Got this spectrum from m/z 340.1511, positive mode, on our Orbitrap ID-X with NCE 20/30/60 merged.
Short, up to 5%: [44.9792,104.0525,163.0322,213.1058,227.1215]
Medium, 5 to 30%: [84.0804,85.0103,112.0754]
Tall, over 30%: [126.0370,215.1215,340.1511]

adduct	[M+H]+
formula	C16H25N3OS2
smiles	Cc1nc(C)c(CN2CCCC(C(=O)N3CCSCC3)C2)s1
name	4-{1-[(2,4-dimethyl-1,3-thiazol-5-yl)methyl]piperidine-3-carbonyl}thiomorpholine
